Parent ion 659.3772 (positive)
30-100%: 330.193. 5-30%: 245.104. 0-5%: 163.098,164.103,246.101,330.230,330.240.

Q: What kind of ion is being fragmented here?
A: [2M+H]+
Q: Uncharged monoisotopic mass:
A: 329.1852
Q: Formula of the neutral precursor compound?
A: C17H23N5O2
Q: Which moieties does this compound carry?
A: amide; lactam; pyridine; pyrazole
Q: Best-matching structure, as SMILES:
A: Cc1nn(C)c2ncc(NC(=O)C3CC(=O)N(CC(C)C)C3)cc12
Q: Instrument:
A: Bruker timsTOF Pro 2
Q: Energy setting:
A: 40 eV
Q: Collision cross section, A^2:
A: 258.0
